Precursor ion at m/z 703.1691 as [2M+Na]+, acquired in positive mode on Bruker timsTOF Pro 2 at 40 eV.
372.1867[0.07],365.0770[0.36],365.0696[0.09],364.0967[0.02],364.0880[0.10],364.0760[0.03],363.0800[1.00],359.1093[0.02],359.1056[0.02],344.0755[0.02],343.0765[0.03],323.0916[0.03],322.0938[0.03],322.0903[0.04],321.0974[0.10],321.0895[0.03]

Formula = C15H15ClF2N4O
Precursor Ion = C30H30Cl2F4N8NaO2+
